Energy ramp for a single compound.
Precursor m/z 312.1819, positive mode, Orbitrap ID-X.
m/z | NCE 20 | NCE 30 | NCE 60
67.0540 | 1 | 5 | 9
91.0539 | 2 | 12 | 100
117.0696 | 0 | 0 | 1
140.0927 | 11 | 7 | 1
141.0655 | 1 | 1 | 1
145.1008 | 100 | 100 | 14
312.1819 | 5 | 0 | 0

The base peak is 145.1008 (C11H13+) when the collision energy is low and 91.0539 (C7H7+) when it is high.
Question: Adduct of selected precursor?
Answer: [M+H]+
Question: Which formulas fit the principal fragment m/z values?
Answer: 145.1008 C11H13+; 140.0927 C5H10N5+; 91.0539 C7H7+
Question: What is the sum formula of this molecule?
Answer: C17H21N5O
Question: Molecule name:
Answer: 5-[1-(1-phenylcyclopentanecarbonyl)pyrrolidin-3-yl]-2H-1,2,3,4-tetrazole
Question: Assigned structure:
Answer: O=C(N1CCC(c2nn[nH]n2)C1)C1(c2ccccc2)CCCC1
